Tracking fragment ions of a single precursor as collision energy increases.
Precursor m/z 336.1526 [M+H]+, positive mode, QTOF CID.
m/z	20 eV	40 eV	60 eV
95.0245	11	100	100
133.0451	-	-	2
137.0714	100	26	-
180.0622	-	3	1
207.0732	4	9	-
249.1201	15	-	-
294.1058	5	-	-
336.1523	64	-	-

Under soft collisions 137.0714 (C7H9N2O+) leads; under hard collisions 95.0245 (C4H3N2O+) leads.
Which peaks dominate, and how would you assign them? 137.0714 C7H9N2O+; 95.0245 C4H3N2O+
Formula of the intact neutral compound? C17H19F2N3O2
Structure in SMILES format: CC(C)n1cc(C(=O)N2CCOC(c3ccc(F)c(F)c3)C2)cn1
